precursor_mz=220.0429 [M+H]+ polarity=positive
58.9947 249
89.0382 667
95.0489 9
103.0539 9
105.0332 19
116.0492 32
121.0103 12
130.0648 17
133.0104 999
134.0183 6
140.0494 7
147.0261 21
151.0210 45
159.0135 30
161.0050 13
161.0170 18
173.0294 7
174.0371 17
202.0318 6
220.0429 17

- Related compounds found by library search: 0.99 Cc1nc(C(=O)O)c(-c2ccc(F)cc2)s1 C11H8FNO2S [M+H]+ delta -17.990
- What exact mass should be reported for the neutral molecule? 219.0354
- Formulas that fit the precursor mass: C9H3F2N5 (-0.1 ppm), C5H8F3NO5 (+0.8 ppm), C11H9NO2S (+1.0 ppm), C6H12F3NS2 (-3.2 ppm); 6 CHNOPSFCl formulas within 5 ppm
- Molecular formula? C11H9NO2S
- Major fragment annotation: 159.0135 C9H5NS+
- What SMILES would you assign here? Cc1nc(C(=O)O)c(-c2ccccc2)s1
- Which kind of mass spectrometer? Orbitrap ID-X
- CE: 60% (normalized)
